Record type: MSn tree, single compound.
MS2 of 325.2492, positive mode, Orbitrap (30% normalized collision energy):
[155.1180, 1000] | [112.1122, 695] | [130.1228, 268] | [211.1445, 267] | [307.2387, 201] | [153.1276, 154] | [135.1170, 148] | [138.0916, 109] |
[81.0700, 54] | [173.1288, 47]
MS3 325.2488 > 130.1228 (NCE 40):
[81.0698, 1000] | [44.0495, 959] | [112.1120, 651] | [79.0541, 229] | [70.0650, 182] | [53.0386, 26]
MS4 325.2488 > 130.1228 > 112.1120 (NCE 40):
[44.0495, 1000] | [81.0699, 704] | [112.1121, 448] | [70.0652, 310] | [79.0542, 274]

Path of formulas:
C18H33N2O3+ -(C11H17NO2)-> C7H16NO+ -(H2O)-> C7H14N+
ADDUCT: [M+H]+
FORMULA: C18H32N2O3
SMILES: CN(CC1(O)CCCC1)C(=O)NC1CCOC2(CCCCC2)C1
